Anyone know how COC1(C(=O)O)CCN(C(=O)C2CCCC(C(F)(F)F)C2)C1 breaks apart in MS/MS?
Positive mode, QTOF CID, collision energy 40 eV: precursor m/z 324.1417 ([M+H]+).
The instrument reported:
{67.055 (3) C5H7+, 68.050 (4) C4H6N+, 86.060 (11) C4H8NO+, 91.055 (3), 100.076 (61) C5H10NO+, 109.044 (4) C7H6F+, 109.046 (7), 111.061 (64), 114.055 (8) C5H8NO2+, 131.068 (100) C7H9F2+, 146.082 (40) C6H12NO3+, 151.074 (22) C7H10F3+}
